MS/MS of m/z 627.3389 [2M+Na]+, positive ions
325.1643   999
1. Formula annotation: C16H22N4O2
2. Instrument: Bruker timsTOF Pro 2
3. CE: 20 eV
4. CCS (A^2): 250.1
